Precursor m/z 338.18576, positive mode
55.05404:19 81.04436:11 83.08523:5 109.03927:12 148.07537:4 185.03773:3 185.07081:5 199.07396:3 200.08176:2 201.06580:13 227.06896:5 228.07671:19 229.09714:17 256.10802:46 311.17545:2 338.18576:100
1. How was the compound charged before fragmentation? [M+H]+
2. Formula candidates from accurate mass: C15H24ClN7 (+0.9 ppm), C20H23N3O2 (-1.6 ppm), C11H25FN7O2P (-1.9 ppm), C13H20FN9O (+3.0 ppm), C14H29Cl2N5 (-4.5 ppm); 15 CHNOPSFCl formulas within 5 ppm
3. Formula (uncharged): C20H23N3O2
4. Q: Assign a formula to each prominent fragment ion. 256.10802 C14H14N3O2+, 228.07671 C12H10N3O2+, 227.06896 C12H9N3O2+, 185.07081 C11H9N2O+, 83.08523 C6H11+, 55.05404 C4H7+
5. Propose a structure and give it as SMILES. CCOc1ccc(-c2cc3c(=O)n(CC4CCCC4)ccn3n2)cc1
6. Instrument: Orbitrap ID-X
7. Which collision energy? NCE 20/45/60 merged
